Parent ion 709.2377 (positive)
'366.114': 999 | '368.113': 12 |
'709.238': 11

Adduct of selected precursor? [2M+Na]+
Neutral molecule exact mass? 343.1242
Top-ranked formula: C19H21NO3S
What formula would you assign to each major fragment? 366.114 C19H21NNaO3S+
Which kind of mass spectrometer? Bruker timsTOF Pro 2
Which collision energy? 20 eV
CCS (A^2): 260.4
